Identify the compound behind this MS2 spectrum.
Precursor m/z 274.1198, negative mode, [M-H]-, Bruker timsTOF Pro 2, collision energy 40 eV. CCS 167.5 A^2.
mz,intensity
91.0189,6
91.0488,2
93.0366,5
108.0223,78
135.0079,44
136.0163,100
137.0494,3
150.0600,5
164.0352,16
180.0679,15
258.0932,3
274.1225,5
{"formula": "C14H17N3O3", "smiles": "COc1ccc(C(=O)N(C)Cc2cnn(C)c2)c(O)c1"}
